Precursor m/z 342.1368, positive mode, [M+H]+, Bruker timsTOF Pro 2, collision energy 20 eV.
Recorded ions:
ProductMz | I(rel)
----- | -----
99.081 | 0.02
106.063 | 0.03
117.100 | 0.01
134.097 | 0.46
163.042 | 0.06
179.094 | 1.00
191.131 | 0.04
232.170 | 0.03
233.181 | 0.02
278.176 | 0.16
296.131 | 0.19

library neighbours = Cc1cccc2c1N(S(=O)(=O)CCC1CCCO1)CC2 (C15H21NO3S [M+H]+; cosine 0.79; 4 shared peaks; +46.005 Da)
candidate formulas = C16H23NO5S (-0.5 ppm), C11H21ClF5N3O (+0.6 ppm), C15H21FN3O3P (-2.7 ppm), C9H20F5N5OS (-4.0 ppm), C11H18F3N5O4 (-4.6 ppm); 55 CHNOPSFCl formulas within 10 ppm
formula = C16H23NO5S
precursor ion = C16H24NO5S+
fragments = 296.131 C15H22NO3S+, 179.094 C10H13NO2+, 163.042 C6H11O3S+, 134.097 C9H12N+
rdbe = 6
smiles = CC(C)(C(=O)O)c1ccc(NS(=O)(=O)CC2CCCCO2)cc1
name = 2-methyl-2-{4-[(oxan-2-yl)methanesulfonamido]phenyl}propanoic acid
